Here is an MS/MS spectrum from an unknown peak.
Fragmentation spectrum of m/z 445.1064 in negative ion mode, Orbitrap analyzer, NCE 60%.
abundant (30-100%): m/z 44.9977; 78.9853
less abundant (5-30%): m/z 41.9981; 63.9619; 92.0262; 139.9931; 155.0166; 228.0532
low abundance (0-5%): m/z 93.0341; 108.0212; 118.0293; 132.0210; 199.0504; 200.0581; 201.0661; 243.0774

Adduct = [M+HCOO]-
Formula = C20H20N2O5S
Smiles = COc1ccc(-c2nc(CCNC(=O)c3cccc(S(C)(=O)=O)c3)co2)cc1
